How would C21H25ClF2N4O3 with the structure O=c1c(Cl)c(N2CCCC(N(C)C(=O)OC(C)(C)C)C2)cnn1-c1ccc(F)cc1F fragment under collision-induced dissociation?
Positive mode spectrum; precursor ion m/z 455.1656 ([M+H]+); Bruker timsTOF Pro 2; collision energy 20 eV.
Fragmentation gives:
m/z = 324.071 relInt = 8
m/z = 355.114 relInt = 27
m/z = 399.104 relInt = 100
m/z = 455.165 relInt = 2
